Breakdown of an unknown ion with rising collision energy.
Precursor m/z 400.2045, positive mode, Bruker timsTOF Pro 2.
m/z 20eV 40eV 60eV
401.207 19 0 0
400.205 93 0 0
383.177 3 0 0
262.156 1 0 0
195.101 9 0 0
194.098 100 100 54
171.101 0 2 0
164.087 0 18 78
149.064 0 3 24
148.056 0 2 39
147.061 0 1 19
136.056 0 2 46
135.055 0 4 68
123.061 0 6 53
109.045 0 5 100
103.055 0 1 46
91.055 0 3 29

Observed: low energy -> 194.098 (C11H13FNO+) base peak; high energy -> 109.045 (C7H6F+) base peak.
{"adduct": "[M+H]+", "fragments": "194.098 C11H13FNO+, 164.087 C10H11FN+, 149.064 C9H8FN+, 148.056 C9H7FN+, 147.061 C10H8F+, 136.056 C8H7FN+, 123.061 C8H8F+, 109.045 C7H6F+", "formula": "C22H26FN3O3", "smiles": "NC(=O)CCN(Cc1ccccc1)C(=O)CN1CCOC(c2ccc(F)cc2)C1"}
